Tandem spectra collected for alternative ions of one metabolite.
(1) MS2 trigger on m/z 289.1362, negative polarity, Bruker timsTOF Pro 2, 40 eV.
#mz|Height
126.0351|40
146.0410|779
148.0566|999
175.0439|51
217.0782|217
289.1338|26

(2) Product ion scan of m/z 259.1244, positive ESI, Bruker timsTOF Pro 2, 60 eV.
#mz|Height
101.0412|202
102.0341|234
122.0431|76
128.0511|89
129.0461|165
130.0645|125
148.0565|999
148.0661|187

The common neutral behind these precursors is 290.1435 from 289.1362 as [M-H]-; 290.1433 from 259.1244 as [M+H-CH3OH]+.
{"formula": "C16H19FN2O2", "fragments": "from the [M-H]- precursor, 217.0782 C12H10FN2O-; 175.0439 C10H6FNO-; 148.0566 C9H7FN-; 146.0410 C9H5FN-; 126.0351 C9H4N-", "smiles": "COCC1CCC1NC(=O)Cc1c[nH]c2cc(F)ccc12"}
